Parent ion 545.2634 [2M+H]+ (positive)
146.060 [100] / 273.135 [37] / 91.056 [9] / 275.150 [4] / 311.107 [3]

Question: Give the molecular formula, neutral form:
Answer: C14H16N4O2
Question: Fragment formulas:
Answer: 273.135 C14H17N4O2+; 146.060 C9H8NO+; 91.056 C7H7+
Question: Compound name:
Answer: 2-methoxy-5-{[(5-propyl-1,3,4-oxadiazol-2-yl)amino]methyl}benzonitrile
Question: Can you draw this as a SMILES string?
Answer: n1nc(NCc2ccc(OC)c(C#N)c2)oc1CCC
Question: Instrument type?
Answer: Bruker timsTOF Pro 2
Question: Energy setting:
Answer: 40 eV
Question: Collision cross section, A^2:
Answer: 222.4
